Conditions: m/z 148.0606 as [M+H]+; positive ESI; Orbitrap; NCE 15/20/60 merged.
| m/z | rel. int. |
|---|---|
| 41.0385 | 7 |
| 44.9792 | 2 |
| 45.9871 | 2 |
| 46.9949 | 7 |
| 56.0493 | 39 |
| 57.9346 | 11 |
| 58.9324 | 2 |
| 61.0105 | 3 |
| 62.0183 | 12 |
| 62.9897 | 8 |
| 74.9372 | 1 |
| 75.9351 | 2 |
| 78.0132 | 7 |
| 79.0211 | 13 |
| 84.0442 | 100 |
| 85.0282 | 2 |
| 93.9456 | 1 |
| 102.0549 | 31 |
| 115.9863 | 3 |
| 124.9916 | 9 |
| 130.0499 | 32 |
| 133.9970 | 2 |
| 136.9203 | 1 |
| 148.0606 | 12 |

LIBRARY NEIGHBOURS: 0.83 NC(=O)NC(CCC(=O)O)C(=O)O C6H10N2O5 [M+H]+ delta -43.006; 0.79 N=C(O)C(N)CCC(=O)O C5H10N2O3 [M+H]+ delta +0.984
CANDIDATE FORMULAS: C5H9NO4 (+1.1 ppm)
FORMULA: C5H9NO4
NEUTRAL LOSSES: H2O (water) to 130.0499; CH2O2 (formic acid (or H2O + CO)) to 102.0549
CLASS: Carboxylic acids and derivatives / Amino acids, peptides, and analogues
NP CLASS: Amino acids and Peptides; Small peptides
SMILES: NC(CCC(=O)O)C(=O)O
REPORTED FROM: Caenorhabditis elegans, Pisum sativum, Escherichia coli, Vicia faba, among others
